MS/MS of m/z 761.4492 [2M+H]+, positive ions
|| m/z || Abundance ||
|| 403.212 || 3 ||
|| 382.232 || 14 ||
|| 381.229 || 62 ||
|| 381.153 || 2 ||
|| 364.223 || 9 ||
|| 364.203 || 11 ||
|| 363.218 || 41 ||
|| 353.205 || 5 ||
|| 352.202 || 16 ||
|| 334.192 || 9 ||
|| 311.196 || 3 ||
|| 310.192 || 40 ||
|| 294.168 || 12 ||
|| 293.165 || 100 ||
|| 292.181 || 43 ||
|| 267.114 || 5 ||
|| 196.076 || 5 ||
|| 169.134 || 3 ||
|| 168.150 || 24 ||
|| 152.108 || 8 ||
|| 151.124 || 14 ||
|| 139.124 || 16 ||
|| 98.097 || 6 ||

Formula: C22H28N4O2
Fragments: 381.229 C22H29N4O2+; 293.165 C19H21N2O+; 292.181 C19H22N3+
Smiles: Cc1ccc(-c2cncc(C(=O)N3CCCCC3CNC(=O)CCN)c2)cc1
Instrument: Bruker timsTOF Pro 2
Collision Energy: 60 eV
Ccs: 278.9
